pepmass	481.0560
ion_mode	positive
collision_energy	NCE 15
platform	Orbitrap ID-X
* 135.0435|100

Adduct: [M+H]+
Formula: C20H20N2O6S3
Fragments: 135.0435 C8H7O2+
Groups: sulfone, benzene ring, thiazole
Smiles: CCS(=O)(=O)c1nc(S(=O)(=O)c2ccc(C)cc2)c(NCc2ccc3c(c2)OCO3)s1
